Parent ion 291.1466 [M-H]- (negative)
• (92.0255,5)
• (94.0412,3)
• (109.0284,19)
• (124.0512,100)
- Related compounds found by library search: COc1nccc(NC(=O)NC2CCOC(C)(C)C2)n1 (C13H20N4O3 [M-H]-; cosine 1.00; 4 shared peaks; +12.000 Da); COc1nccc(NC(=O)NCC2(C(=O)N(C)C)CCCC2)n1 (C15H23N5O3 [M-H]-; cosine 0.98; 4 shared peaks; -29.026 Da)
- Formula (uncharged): C14H20N4O3
- Write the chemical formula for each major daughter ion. 124.0512 C5H6N3O-; 109.0284 C6H5O2-; 92.0255 C4H2N3-
- Canonical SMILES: C1CC(NC(=O)Nc2ccnc(OC)n2)CC(C2CC2)O1
- Instrument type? Bruker timsTOF Pro 2
- Collision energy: 40 eV
- CCS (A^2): 171.9
